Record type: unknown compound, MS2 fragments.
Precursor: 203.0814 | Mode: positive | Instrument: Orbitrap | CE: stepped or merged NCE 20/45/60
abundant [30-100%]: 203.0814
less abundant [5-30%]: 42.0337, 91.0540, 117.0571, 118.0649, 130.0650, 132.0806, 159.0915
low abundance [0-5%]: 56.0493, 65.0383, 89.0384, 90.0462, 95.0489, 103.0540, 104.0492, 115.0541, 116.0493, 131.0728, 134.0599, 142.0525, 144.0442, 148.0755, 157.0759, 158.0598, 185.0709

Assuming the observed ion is [M+H]+, M is 203.0814 - 1.0073 = 202.0741 Da.
Within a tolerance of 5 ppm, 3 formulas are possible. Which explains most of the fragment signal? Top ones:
C11H10N2O2 -0.5 ppm, 100%
C8H14ClF3 +2.5 ppm, 0%
C6H11ClN6 +3.7 ppm, 11%
Flag: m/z 159.0915 has no C6H11ClN6-derived formula; C11H10N2O2 gives C10H11N2+.
Consensus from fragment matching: C11H10N2O2 (-0.5 ppm error, RDBE 8).
Taking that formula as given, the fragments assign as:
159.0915 C10H11N2+, loss of carbon dioxide (CO2)
157.0759 C10H9N2+, loss of formic acid (or H2O + CO) (CH2O2)
95.0489 C6H7O+, loss of C5H4N2O
Cleavage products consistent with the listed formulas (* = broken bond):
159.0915 *c1cccc(-c2cnn(C)c2)c1
157.0759 *c1cccc(-c2cnn(C)c2)c1
Hit: 3-(1-methyl-1H-pyrazol-4-yl)benzoic acid, C11H10N2O2, Cn1cc(-c2cccc(C(=O)O)c2)cn1
